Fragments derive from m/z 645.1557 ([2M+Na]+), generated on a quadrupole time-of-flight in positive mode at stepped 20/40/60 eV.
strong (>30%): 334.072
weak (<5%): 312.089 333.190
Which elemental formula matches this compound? C14H17NO5S. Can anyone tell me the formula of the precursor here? C28H34N2NaO10S2+. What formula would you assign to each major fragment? 334.072 C14H17NNaO5S+. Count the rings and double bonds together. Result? 7.
